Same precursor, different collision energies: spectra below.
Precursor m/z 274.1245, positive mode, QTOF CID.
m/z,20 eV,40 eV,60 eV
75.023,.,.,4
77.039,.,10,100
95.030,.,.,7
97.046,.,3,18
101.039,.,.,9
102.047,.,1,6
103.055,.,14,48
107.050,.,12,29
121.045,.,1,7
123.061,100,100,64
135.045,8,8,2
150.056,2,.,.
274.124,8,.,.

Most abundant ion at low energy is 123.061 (C8H8F+); at high energy it is 77.039 (C6H5+).
Adduct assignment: [M+H]+
Q: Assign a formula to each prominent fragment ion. 123.061 C8H8F+, 97.046 C6H6F+, 77.039 C6H5+
Formula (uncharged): C16H16FNO2
Canonical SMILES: Cc1ccc(F)c(CNCc2ccc(C(=O)O)cc2)c1
